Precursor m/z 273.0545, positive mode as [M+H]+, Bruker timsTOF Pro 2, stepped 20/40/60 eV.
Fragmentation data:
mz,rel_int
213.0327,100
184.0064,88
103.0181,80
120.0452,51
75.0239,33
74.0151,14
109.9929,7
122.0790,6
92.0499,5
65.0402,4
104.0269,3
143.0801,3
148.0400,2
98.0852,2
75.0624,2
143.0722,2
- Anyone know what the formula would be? C10H12N2O5S
- Putative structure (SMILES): NC(=O)c1ccc(S(=O)(=O)NCCC(=O)O)cc1
